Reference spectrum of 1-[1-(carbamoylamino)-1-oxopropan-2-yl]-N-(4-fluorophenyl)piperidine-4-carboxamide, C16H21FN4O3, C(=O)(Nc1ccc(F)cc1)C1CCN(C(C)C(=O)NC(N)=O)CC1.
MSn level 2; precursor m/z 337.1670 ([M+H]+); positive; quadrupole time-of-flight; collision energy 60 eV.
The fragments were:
110.0408 100
110.0969 78
138.0932 74
138.0355 32
94.0664 31
82.0662 26
150.0360 24
206.0983 23
109.0893 17
79.0554 13
249.1443 9
96.0450 8
162.0703 7
84.0810 7
124.0566 7
98.0973 7
214.0908 7
108.0810 6
92.0505 6
95.0484 6
Collision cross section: 270.1
